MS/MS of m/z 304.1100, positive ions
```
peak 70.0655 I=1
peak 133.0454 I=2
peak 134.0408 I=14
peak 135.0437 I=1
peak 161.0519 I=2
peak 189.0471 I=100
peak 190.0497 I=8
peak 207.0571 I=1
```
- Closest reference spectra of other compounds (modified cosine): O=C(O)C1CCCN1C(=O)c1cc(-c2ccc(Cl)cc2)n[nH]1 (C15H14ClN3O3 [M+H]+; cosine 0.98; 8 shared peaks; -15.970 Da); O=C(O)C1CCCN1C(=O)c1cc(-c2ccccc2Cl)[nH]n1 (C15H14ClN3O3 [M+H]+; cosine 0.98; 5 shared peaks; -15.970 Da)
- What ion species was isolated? [M+H]+
- Which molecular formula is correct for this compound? C15H14FN3O3
- What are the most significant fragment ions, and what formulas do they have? 189.0471 C10H6FN2O+
- Canonical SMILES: O=C(O)C1CCCN1C(=O)c1cc(-c2ccc(F)cc2)[nH]n1
- Instrument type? Bruker timsTOF Pro 2
- Which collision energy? 40 eV
- Collision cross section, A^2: 169.6
